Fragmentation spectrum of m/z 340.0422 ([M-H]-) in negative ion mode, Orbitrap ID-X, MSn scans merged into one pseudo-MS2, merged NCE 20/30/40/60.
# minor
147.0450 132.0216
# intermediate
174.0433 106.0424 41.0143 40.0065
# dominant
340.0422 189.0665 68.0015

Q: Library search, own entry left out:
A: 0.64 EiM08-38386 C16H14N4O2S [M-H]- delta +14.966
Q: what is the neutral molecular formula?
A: C13H15N3O4S2
Q: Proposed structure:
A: CCS(=O)(=O)c1nnc(NC(=O)Cc2ccc(OC)cc2)s1
Q: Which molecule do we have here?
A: N-[5-(ethylsulfonyl)-1,3,4-thiadiazol-2-yl]-2-(4-methoxyphenyl)acetamide
